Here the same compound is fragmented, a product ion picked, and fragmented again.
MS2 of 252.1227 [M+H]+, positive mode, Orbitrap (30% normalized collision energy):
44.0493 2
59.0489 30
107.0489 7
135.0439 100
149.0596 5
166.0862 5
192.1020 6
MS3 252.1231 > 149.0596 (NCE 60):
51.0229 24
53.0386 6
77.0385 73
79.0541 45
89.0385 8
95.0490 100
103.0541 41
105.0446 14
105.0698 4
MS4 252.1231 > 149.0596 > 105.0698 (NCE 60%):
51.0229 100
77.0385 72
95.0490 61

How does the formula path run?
C13H18NO4+ -(C4H9NO2)-> C9H9O2+ -(CO2)-> C8H9+
Which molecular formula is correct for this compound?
C13H17NO4
Elucidated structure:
COC(C)C(=O)N(C)Cc1ccc(C(=O)O)cc1
